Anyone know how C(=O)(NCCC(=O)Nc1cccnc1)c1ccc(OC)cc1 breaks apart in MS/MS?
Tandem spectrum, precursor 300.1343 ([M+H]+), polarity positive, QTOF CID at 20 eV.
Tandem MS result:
95.062/5 "C5H7N2+" | 135.045/100 "C8H7O2+" | 149.072/3 "C8H9N2O+" | 206.082/21 "C11H12NO3+" | 300.135/10 "C16H18N3O3+"
Collision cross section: 177.3
